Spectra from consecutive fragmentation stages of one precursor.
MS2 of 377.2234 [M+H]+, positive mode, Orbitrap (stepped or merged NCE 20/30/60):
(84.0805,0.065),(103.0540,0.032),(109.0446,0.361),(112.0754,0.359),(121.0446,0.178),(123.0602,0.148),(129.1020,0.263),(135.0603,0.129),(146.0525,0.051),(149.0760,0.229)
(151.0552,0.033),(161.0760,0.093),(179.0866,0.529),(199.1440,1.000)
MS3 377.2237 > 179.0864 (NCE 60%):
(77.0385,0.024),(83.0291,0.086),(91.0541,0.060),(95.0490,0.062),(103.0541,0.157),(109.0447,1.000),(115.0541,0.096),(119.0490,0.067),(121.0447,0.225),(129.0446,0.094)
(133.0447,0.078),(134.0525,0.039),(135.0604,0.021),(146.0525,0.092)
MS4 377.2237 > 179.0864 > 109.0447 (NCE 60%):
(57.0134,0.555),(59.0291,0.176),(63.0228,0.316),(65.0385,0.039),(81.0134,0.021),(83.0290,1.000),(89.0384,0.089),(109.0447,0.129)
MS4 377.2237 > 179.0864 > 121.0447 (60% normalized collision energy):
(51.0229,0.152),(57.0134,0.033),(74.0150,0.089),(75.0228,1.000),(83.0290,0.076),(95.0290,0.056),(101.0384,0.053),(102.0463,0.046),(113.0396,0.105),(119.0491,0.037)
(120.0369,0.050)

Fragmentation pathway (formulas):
C21H30FN2O3+ -(C10H18N2O2)-> C11H12FO+ -(C4H6O)-> C7H6F+
C21H30FN2O3+ -(C10H18N2O2)-> C11H12FO+ -(C3H6O)-> C8H6F+
State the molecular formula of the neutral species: C21H29FN2O3. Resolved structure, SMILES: CC(C)C(=O)N1CCC(C(=O)NC2(c3ccc(F)cc3)CCOCC2)CC1.
